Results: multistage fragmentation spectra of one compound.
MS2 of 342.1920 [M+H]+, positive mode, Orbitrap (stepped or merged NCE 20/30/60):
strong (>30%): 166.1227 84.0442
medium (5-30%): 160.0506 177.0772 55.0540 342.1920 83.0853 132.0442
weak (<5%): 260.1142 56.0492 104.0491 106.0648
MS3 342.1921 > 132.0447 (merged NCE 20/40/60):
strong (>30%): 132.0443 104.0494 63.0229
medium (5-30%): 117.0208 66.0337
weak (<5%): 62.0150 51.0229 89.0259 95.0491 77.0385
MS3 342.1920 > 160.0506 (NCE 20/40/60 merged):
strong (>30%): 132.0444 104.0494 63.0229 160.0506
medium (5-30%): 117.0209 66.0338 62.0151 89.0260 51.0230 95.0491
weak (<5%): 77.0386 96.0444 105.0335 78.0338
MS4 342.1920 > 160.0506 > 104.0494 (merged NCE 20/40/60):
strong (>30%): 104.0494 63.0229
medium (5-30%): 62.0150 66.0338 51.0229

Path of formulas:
C18H24N5O2+ -(C10H18N2O)-> C8H6N3O+ -(CN2O)-> C7H6N+
Give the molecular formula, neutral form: C18H23N5O2
Structure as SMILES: Cn1nnc2cc(C(=O)NC3CC(=O)N(C4CCCCC4)C3)ccc21
